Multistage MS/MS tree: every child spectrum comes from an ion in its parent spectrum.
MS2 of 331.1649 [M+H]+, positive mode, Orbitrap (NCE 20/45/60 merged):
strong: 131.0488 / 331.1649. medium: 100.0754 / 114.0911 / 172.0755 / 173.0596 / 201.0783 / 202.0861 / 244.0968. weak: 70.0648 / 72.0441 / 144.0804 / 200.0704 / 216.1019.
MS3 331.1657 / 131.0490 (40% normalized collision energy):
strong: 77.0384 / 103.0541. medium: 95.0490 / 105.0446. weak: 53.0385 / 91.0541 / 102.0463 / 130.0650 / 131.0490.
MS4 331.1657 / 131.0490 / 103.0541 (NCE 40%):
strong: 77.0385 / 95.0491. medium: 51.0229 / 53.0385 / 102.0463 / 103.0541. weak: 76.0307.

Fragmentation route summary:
C18H23N2O4+, minus C9H16N2O3 gives C9H7O+, minus CO gives C8H7+
FORMULA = C18H22N2O4
SMILES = CC(=O)C1=C(O)C(=O)N(CCN2CCOCC2)C1c1ccccc1
NAME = 4-Acetyl-3-hydroxy-1-(2-morpholin-4-yl-ethyl)-5-phenyl-1,5-dihydro-pyrrol-2-one
